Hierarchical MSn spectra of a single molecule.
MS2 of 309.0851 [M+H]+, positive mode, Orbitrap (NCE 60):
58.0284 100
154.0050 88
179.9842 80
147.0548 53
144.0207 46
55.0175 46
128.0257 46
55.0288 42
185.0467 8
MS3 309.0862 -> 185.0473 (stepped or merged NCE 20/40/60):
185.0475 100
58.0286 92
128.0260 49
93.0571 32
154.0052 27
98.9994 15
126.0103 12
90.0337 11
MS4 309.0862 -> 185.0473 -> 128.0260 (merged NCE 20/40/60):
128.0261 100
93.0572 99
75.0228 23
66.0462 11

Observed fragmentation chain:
C12H14ClN6O2+ -(C4H4N4O)-> C8H10ClN2O+ -(C2H3NO)-> C6H7ClN+
{"formula": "C12H13ClN6O2", "smiles": "c1cc(NC(=O)CCn2cnnn2)cc(C(=O)NC)c1Cl"}
